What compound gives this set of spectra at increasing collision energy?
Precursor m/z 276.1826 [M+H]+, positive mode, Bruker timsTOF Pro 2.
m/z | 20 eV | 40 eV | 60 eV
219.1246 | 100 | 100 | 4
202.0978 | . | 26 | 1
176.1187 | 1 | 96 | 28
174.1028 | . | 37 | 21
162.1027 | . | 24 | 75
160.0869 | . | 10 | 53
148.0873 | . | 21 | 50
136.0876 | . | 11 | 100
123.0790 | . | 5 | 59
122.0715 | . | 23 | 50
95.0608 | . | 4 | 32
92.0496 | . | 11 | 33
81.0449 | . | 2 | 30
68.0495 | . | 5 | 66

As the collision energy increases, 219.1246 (C11H15N4O+) gives way to 136.0876 (C7H10N3+) as the dominant ion.
Question: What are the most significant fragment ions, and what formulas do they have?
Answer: 219.1246 C11H15N4O+; 202.0978 C11H12N3O+; 176.1187 C10H14N3+; 174.1028 C10H12N3+; 162.1027 C9H12N3+; 160.0869 C9H10N3+; 148.0873 C8H10N3+; 136.0876 C7H10N3+
Question: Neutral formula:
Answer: C14H21N5O
Question: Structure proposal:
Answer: O=C(NC1CC1)N1CCCC(c2n[nH]c(C3CC3)n2)C1
